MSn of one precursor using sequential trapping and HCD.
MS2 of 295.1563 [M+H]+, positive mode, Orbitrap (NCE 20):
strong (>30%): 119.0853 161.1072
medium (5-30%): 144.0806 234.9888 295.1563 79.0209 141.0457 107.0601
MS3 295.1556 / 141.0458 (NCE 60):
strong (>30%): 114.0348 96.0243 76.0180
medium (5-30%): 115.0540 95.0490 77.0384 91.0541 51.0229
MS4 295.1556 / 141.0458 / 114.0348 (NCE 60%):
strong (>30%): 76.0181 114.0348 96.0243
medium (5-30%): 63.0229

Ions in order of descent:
C17H19N4O+, minus C8H14N2O gives C9H5N2+
Which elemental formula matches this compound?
C17H18N4O
Q: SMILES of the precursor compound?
CC(c1cnccn1)c1nc(C(C)(C)c2ccccc2)no1
